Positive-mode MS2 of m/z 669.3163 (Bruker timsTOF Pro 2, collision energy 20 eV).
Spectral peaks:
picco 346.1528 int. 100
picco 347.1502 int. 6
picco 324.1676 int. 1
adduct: [2M+Na]+
formula: C19H21N3O2
